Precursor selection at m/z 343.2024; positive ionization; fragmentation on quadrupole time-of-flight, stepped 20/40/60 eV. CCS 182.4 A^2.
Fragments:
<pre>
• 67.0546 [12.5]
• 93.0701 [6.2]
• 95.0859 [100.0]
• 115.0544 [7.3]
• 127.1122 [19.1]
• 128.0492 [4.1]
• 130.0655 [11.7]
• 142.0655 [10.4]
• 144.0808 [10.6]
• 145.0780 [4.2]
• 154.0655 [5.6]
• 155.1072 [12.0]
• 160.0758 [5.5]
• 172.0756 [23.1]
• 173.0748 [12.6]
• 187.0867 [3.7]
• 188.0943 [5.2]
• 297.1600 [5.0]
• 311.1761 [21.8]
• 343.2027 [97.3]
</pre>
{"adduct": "[M+H]+", "formula": "C20H26N2O3", "groups": "amide, methoxy, benzene ring, pyridine", "smiles": "COCCC1(C(=O)NCc2cc(OC)nc3ccccc23)CCCC1"}
